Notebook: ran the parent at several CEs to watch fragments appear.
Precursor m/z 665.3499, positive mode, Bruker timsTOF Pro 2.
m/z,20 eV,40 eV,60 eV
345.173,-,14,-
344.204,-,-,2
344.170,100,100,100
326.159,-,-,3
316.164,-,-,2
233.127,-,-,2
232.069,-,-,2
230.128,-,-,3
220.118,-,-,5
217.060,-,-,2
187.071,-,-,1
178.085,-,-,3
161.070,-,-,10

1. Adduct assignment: [2M+Na]+
2. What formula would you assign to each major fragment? 344.170 C15H23N5NaO3+
3. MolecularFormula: C15H23N5O3
4. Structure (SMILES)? CCC(NC(=O)c1nnn(Cc2cc(C)no2)c1C)C(C)(C)O
